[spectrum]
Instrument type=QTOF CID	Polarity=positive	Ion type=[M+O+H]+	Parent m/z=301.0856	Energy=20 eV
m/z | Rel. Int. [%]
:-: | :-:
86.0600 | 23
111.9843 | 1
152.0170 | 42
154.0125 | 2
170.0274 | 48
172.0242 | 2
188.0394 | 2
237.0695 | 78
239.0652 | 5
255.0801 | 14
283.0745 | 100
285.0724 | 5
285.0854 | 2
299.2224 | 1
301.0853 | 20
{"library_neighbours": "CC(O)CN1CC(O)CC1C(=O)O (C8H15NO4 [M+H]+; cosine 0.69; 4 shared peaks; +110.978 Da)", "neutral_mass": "284.0831", "formula": "C12H16N2O4S", "smiles": "CC(C)c1nc(C(=O)N2CCOCC2C(=O)O)cs1"}
